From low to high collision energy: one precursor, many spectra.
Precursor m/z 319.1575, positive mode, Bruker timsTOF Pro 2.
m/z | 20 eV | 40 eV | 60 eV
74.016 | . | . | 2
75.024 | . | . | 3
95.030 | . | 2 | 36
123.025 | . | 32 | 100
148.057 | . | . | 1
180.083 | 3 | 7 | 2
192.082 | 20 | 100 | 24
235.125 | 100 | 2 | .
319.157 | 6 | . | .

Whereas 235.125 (C13H16FN2O+) is the most intense fragment under gentle conditions, 123.025 (C7H4FO+) prevails under harsh ones.
Q: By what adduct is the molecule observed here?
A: [M+H]+
Q: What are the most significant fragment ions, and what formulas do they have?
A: 235.125 C13H16FN2O+, 192.082 C11H11FNO+, 123.025 C7H4FO+, 95.030 C6H4F+
Q: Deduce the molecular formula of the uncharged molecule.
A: C16H19FN4O2
Q: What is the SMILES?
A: Cc1nnc(CN2CCCN(C(=O)c3ccc(F)cc3)CC2)o1
